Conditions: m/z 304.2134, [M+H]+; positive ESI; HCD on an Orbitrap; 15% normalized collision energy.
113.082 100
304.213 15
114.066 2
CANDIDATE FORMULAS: C16H25N5O (+0.7 ppm), C16H33NS2 (+2.2 ppm), C13H26FN5O2 (-3.1 ppm), C14H30N3O2P (-4.8 ppm); 5 CHNOPSFCl formulas within 5 ppm
FORMULA: C16H25N5O
SMILES: Cn1cnc(CNC(=O)NCC2C3CC4CC(C3)CC2C4)n1
